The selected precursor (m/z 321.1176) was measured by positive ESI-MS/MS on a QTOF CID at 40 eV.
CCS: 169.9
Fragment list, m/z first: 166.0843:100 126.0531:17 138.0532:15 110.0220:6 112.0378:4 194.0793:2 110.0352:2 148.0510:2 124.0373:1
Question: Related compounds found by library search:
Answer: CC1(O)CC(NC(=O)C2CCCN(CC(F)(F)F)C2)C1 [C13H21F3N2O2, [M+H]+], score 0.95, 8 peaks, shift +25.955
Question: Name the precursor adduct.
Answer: [M+H]+
Question: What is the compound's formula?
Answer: C12H15F3N4O3
Question: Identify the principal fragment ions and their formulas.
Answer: 166.0843 C7H11F3N+; 138.0532 C5H7F3N+; 126.0531 C4H7F3N+
Question: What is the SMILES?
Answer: O=C(O)c1cc(NC(=O)C2CCCN(CC(F)(F)F)C2)n[nH]1
